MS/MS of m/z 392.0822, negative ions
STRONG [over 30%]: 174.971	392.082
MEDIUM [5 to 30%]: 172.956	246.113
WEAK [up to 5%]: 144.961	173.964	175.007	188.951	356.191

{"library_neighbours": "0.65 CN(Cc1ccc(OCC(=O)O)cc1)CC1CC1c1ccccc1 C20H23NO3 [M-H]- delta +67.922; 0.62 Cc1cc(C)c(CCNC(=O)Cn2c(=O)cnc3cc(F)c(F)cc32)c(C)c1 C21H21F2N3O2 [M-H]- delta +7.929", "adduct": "[M-H]-", "formula": "C20H21Cl2NO3", "smiles": "Clc1cc(Cl)cc(C(O)C(=O)NCC2(c3ccccc3)CCOCC2)c1", "instrument": "Orbitrap ID-X", "collision_energy": "NCE 20"}
